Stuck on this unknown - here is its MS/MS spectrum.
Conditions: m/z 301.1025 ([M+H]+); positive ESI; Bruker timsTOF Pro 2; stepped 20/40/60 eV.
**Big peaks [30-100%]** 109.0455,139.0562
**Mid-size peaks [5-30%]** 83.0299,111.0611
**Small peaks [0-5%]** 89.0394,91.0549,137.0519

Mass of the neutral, [M+H]+ basis: 301.1025 - 1.0073 = 300.0952 Da
Accurate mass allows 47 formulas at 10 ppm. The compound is C13H17FN2O3S (+2.8 ppm, 6 rings plus double bonds).
Product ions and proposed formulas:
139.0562 C8H8FO+, loss of C5H10N2O2S
111.0611 C7H8F+, loss of C6H10N2O3S
109.0455 C7H6F+, loss of C6H12N2O3S; fluorobenzyl
83.0299 C5H4F+, loss of C8H14N2O3S
Portions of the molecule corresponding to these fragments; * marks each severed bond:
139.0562 *Cc1cc(F)ccc1OC
111.0611 *Cc1cc(F)ccc1*
109.0455 *Cc1cc(F)ccc1*
All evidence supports C13H17FN2O3S with the connectivity CCNC(=O)NC(=O)CSCc1cc(F)ccc1OC.
